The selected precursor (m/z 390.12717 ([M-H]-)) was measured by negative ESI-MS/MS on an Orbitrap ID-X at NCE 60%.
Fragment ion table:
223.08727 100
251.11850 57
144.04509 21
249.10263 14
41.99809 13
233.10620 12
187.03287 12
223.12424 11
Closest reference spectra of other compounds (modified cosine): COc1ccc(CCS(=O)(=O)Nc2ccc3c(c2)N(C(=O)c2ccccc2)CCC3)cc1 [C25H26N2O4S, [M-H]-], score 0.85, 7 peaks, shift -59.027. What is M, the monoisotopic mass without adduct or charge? 391.1354. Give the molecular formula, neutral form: C22H21N3O2S. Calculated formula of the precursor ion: C22H20N3O2S-. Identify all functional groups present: amide, urea, benzene ring, thiophene. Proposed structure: c1cccc(C(=O)N2CCCc3ccc(NC(=O)NCc4cccs4)cc32)c1.
